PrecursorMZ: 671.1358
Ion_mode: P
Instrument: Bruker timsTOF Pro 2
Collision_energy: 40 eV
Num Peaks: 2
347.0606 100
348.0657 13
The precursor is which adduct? [2M+Na]+. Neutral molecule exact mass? 324.0722. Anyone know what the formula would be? C15H11F3N2O3.
